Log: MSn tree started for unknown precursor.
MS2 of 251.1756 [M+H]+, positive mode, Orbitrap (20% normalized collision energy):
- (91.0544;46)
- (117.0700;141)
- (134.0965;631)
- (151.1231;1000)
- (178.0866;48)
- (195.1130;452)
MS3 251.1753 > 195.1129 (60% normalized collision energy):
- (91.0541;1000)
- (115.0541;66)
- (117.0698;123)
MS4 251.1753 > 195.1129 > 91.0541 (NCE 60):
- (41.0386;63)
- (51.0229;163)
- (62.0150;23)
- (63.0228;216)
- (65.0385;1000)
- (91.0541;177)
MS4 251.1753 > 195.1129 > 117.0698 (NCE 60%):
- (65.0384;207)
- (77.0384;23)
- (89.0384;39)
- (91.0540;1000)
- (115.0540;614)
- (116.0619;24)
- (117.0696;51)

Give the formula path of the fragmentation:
C14H23N2O2+ -(C4H8)-> C10H15N2O2+ -(C3H8N2O2)-> C7H7+
C14H23N2O2+ -(C4H8)-> C10H15N2O2+ -(CH6N2O2)-> C9H9+
Determine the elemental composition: C14H22N2O2. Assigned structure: CC(C)(C)OC(=O)NC(CN)Cc1ccccc1.
